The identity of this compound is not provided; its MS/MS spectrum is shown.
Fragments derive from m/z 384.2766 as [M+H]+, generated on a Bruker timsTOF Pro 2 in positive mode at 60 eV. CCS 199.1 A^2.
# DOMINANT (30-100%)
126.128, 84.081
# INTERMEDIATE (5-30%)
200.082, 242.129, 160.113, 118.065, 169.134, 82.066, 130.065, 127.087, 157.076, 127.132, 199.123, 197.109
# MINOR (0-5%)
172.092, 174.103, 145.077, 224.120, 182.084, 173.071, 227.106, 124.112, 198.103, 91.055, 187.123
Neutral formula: C22H33N5O. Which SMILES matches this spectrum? Cc1ccccc1-n1ncc(NC(=O)NC2CCN(C(C)C)CC2)c1C(C)C.
